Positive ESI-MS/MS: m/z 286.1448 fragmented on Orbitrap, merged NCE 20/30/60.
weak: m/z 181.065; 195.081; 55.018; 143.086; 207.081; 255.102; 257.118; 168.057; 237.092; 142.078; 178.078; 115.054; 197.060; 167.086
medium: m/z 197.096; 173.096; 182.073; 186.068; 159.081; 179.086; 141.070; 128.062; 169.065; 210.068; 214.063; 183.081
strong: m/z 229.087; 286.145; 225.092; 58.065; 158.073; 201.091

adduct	[M+H]+
formula	C17H19NO3
smiles	c1(OC)ccc2c3c1OC1CC(=O)C=CC31CCN(C)C2
name	Galanthaminone
